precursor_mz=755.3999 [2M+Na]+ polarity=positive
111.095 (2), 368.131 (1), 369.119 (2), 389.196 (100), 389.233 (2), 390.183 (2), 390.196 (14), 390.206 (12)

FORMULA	C21H26N4O2
GROUPS	lactam, secondary amine, benzene ring, furan, pyrazole
SMILES	Cc1nn(C)c(C)c1C1C(CNCc2cc3ccccc3o2)CC(=O)N1C
INSTRUMENT	Bruker timsTOF Pro 2
COLLISION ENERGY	40 eV
CCS	282.6
